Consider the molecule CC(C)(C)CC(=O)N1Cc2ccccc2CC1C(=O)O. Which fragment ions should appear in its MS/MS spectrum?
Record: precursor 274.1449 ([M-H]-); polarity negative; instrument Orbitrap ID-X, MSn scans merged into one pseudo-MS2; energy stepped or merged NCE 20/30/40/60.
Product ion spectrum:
72.0090:58[C2H2NO2-] 105.0710:99[C8H9-] 130.0662:45[C9H8N-] 132.0819:32[C9H10N-] 176.0715:999[C10H10NO2-] 230.1549:146[C15H20NO-] 274.1445:110[C16H20NO3-]
